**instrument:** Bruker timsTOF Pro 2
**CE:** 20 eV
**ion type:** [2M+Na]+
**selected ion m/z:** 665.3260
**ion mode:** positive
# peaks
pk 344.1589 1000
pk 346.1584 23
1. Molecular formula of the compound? C16H23N3O4
2. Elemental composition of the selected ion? C32H46N6NaO8+
